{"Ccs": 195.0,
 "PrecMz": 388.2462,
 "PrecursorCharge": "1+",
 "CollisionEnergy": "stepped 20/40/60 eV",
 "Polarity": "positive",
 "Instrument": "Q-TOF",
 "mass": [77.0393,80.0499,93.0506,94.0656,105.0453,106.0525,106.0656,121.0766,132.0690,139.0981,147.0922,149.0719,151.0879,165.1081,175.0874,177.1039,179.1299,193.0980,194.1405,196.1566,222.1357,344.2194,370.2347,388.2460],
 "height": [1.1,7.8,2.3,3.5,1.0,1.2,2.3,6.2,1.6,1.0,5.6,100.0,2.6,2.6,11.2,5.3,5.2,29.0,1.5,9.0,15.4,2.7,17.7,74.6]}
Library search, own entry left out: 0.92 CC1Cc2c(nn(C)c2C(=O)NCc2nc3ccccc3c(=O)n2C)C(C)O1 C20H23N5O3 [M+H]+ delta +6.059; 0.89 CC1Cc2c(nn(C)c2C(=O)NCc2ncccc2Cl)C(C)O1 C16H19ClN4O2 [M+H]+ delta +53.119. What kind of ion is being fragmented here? [M+H]+. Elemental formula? C19H29N7O2. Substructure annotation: amide, piperidine, pyrazole. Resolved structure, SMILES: CC1Cc2c(nn(C)c2C(=O)N2CCC(c3nc(N(C)C)n[nH]3)CC2)C(C)O1.
